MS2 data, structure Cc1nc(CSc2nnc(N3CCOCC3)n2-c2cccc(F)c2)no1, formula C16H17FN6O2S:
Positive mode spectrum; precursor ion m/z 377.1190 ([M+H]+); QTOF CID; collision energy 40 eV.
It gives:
dominant: 223.045 [C9H8FN4S+], 281.087 [C12H14FN4OS+], 280.080, 207.094
intermediate: 236.053, 377.121 [C16H18FN6O2S+], 235.046 [C10H8FN4S+], 163.068, 171.034, 130.032, 222.044 [C8H8N5OS+], 141.012
Ion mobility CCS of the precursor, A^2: 185.5
